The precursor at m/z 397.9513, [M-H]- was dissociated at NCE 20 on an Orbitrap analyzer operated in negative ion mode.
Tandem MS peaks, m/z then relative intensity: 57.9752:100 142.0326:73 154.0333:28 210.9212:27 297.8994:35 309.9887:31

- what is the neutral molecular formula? C15H14BrNO3S2
- What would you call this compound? BH3I-1
- SMILES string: CC(C)C(C(=O)O)N1C(=O)C(=Cc2ccc(Br)cc2)SC1=S
